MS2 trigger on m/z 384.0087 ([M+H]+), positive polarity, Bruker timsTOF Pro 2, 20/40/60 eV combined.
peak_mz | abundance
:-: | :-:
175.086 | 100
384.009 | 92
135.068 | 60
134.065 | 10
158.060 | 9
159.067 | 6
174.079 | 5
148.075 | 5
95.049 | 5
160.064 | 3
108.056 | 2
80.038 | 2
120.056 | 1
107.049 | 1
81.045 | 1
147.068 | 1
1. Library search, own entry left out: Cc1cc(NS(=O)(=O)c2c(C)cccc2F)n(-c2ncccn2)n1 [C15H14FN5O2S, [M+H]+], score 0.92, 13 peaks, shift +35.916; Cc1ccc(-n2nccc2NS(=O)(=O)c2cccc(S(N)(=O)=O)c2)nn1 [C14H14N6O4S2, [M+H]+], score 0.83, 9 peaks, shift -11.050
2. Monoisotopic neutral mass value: 383.0011
3. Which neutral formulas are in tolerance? C14H11Cl2N5O2S (+1.0 ppm), C16H5N3O9 (-3.0 ppm), C12H10Cl2F3N5S (+7.4 ppm), C13H7F5NO5P (+8.4 ppm); 176 CHNOPSFCl formulas within 10 ppm
4. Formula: C14H11Cl2N5O2S
5. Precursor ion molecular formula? C14H12Cl2N5O2S+
6. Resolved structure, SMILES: Cc1cc(NS(=O)(=O)c2cc(Cl)cc(Cl)c2)n(-c2ncccn2)n1
7. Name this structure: 3,5-dichloro-N-[3-methyl-1-(pyrimidin-2-yl)-1H-pyrazol-5-yl]benzene-1-sulfonamide
